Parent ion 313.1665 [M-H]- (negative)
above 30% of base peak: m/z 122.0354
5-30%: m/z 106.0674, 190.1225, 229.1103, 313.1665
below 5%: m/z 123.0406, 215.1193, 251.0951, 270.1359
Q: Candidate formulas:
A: C17H22N4O2 (-1.6 ppm), C11H28Cl2N6 (-4.7 ppm), C15H21F3N4 (+6.2 ppm); 28 CHNOPSFCl formulas within 10 ppm
Q: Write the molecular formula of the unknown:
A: C17H22N4O2
Q: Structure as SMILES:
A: Cc1cc(NC(=O)c2ccc(NC(=O)CC(C)C)c(C)c2)[nH]n1
Q: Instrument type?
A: Bruker timsTOF Pro 2
Q: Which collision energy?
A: 40 eV
Q: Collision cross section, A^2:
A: 196.3
